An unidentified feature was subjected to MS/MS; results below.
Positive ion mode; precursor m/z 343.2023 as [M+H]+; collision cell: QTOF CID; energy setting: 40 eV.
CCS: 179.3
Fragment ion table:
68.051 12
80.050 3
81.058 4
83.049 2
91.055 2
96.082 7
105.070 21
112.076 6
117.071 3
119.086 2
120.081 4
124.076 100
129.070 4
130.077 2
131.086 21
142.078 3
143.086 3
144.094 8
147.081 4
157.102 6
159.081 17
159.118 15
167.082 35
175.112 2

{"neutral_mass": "342.1943", "precursor_ion": "C20H27N2O3+", "fragments": "167.082 C8H11N2O2+, 159.081 C11H11O+, 131.086 C10H11+, 124.076 C7H10NO+, 105.070 C8H9+", "formula": "C20H26N2O3", "rdbe": "9", "groups": "amide; benzene ring", "smiles": "CCc1onc(C)c1CNC(=O)C1CCCOC1c1ccc(C)cc1"}
